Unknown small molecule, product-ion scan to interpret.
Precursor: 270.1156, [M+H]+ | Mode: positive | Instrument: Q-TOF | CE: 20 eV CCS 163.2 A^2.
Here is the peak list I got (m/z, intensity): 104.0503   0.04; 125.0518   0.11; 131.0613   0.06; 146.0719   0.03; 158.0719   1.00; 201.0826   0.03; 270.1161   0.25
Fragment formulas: 158.0719 C9H8N3+; 146.0719 C8H8N3+; 125.0518 C6H6FN2+; 104.0503 C7H6N+. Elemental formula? C14H12FN5. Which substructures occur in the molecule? benzene ring, pyridine, aryl fluoride. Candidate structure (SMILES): c1(CNc2ncccc2F)ccc(-n2cncn2)cc1.
